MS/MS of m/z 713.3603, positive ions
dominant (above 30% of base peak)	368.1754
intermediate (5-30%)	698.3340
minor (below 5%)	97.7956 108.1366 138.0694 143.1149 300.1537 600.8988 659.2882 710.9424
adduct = [2M+Na]+
formula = C19H24FN3O2
smiles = Cn1cc(-c2ccc(F)c(C(=O)NCCC3CCCCC3O)c2)cn1
name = rac-2-fluoro-N-{2-[(1R,2R)-2-hydroxycyclohexyl]ethyl}-5-(1-methyl-1H-pyrazol-4-yl)benzamide
instrument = Bruker timsTOF Pro 2
collision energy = 60 eV
ccs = 256.2
